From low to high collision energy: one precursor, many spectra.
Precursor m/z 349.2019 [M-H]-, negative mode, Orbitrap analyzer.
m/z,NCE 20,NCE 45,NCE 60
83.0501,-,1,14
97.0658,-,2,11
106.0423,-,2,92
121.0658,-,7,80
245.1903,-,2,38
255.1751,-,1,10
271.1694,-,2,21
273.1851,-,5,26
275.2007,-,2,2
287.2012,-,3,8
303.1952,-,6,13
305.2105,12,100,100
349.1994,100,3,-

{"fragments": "305.2105 C19H29O3-; 303.1952 C19H27O3-; 273.1851 C18H25O2-; 271.1694 C18H23O2-; 245.1903 C17H25O-; 121.0658 C8H9O-; 106.0423 C7H6O-; 97.0658 C6H9O-", "formula": "C20H30O5", "class": "Organoheterocyclic compounds > Naphthofurans", "smiles": "C12CC3(O)OC(=O)C=C3C(C)C1C(O)CC1C(C)(CO)CCCC21C"}
